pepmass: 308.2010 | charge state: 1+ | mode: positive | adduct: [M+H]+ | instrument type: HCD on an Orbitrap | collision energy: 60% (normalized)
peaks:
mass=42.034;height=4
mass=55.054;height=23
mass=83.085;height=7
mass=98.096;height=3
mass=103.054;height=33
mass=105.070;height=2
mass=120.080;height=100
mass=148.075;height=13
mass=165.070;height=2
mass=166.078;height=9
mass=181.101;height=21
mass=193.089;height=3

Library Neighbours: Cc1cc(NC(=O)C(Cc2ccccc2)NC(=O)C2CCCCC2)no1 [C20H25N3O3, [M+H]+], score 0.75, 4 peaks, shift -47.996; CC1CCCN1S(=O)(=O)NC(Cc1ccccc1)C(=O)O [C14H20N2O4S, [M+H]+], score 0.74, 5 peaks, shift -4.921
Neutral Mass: 307.1936
Candidate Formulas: C21H25NO (+0.4 ppm), C11H23F2N7O (+1.7 ppm), C18H26FNO2 (-3.4 ppm), C16H25F4N (+4.6 ppm); 6 CHNOPSFCl formulas within 5 ppm
Formula: C21H25NO
Fragments: 181.101 C14H13+; 166.078 C13H10+; 148.075 C9H10NO+; 120.080 C8H10N+; 103.054 C8H7+; 83.085 C6H11+; 55.054 C4H7+; 42.034 C2H4N+
Groups: amide; benzene ring
Smiles: CC(C(=O)NC1CCCCC1)(c1ccccc1)c1ccccc1
